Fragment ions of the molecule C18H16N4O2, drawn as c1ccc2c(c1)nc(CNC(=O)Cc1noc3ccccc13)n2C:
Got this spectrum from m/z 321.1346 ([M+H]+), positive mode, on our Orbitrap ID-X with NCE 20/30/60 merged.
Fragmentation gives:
#1 104.0493|0.03 = C7H6N+
#2 132.0444|0.04 = C8H6NO+
#3 145.0760|1.00 = C9H9N2+
#4 160.0393|0.12 = C9H6NO2+
#5 160.0870|0.03 = C9H10N3+
#6 162.1026|0.34 = C9H12N3+
#7 188.0819|0.14 = C10H10N3O+
#8 321.1346|0.39 = C18H17N4O2+
